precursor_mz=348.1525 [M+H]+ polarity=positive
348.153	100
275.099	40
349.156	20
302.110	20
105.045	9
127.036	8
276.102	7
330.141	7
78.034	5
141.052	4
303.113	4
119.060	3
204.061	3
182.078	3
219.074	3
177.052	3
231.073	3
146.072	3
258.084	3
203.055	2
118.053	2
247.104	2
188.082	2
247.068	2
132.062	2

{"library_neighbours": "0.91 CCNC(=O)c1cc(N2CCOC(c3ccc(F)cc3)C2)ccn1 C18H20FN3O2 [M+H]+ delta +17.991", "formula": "C18H19F2N3O2", "rdbe": "10", "groups": "amide; benzene ring; pyridine; morpholine; aryl fluoride", "smiles": "CCNC(=O)c1cc(N2CCOC(c3ccc(F)c(F)c3)C2)ccn1", "instrument": "Bruker timsTOF Pro 2", "collision_energy": "stepped 20/40/60 eV", "ccs": "184.3"}
